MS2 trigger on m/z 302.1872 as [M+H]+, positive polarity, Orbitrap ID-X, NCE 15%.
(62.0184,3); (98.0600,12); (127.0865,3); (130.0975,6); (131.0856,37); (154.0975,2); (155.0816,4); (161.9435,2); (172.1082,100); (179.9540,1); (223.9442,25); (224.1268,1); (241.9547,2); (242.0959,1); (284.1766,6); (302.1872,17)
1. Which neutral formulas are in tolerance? C15H28NO3P (-2.5 ppm), C17H23N3O2 (+3.0 ppm), C11H25F2N3O4 (-4.6 ppm); 9 CHNOPSFCl formulas within 5 ppm
2. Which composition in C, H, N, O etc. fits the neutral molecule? C17H23N3O2
3. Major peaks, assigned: 172.1082 C7H14N3O2+, 131.0856 C10H11+, 98.0600 C5H8NO+
4. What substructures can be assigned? amide, lactam, tertiary amine, benzene ring
5. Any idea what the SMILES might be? O=C1CCN(CC(=O)NC2CCCc3ccccc32)CCN1
